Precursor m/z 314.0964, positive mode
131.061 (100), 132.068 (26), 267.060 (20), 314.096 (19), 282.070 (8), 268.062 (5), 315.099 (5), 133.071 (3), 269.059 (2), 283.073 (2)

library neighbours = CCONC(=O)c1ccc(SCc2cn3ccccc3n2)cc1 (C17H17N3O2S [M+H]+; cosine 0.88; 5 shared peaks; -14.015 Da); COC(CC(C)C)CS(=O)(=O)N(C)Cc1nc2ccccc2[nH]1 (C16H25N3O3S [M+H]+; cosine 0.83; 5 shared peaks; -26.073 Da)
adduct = [M+H]+
neutral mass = 313.0885
candidate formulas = C16H12F5N (+0.4 ppm), C16H15N3O2S (+2.0 ppm), C9H20N3O5PS (+9.6 ppm); 52 CHNOPSFCl formulas within 10 ppm
formula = C16H15N3O2S
fragments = 282.070 C15H12N3OS+, 267.060 C15H11N2OS+, 131.061 C8H7N2+
smiles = CONC(=O)c1ccccc1SCc1cn2ccccc2n1
instrument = Bruker timsTOF Pro 2
collision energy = 20 eV
ccs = 167.7
